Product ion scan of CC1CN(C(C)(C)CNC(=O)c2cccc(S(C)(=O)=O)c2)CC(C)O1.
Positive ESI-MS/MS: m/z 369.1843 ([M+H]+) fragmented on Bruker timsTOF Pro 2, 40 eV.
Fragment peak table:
98.0964;6, 116.1071;10, 155.0167;3, 183.0117;100, 185.0080;5, 254.0846;8
